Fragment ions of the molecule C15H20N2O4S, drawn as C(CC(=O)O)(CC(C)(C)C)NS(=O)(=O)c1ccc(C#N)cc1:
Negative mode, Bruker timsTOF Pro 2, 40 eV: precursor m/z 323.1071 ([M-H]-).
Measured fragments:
117.0453(999) | 181.0081(436) | 263.0871(57) | 172.1124(41) | 199.1246(26)
CCS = 173.7
